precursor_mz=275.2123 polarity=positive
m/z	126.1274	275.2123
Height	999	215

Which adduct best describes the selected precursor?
[M+H]+
Which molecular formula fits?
C17H26N2O
Annotated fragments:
126.1274 C8H16N+
Rings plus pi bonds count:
6
Classification:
Amino acids, peptides, and analogues
Canonical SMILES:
Cc1cccc(C)c1NC(=O)C1CCCCN1CCC
Common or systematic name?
Ropivacaine
MS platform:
Orbitrap ID-X
Energy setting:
NCE 20
